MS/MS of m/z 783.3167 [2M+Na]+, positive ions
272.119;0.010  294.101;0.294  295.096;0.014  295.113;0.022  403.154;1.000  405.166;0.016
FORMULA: C21H21FN4O2
SMILES: c1(-n2ccc(C(=O)N3CCC(Oc4ncccc4C)CC3)n2)ccccc1F
INSTRUMENT: Bruker timsTOF Pro 2
COLLISION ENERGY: 60 eV
CCS: 290.8
